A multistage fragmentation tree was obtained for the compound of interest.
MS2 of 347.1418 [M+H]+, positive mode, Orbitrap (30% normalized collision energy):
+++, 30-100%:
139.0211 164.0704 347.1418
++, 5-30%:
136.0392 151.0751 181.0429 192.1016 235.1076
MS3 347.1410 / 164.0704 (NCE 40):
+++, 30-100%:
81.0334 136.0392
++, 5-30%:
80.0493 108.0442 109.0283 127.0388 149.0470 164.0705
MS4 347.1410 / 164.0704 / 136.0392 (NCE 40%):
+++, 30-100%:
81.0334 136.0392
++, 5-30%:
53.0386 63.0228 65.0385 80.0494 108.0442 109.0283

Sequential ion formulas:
C18H23N2O3S+, minus C9H13NOS gives C9H10NO2+, minus C2H4 gives C7H6NO2+
Molecular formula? C18H22N2O3S. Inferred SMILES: CCOc1ccc(C=NNC(=O)c2csc(C)c2C)c(OCC)c1.
